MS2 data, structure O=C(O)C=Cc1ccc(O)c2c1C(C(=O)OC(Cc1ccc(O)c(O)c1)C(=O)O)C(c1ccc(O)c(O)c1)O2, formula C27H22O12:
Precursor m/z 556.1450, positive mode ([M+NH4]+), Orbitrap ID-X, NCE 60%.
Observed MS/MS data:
+++ > 30 %	111.044 [C6H7O2+], 139.039 [C7H7O3+], 187.039 [C11H7O3+], 205.065, 221.060 [C15H9O2+], 223.076 [C15H11O2+], 233.060 [C16H9O2+], 249.055 [C16H9O3+], 251.070 [C16H11O3+], 253.050 [C15H9O4+], 279.065 [C17H11O4+]
++ 5–30 %	295.060 [C17H11O5+]
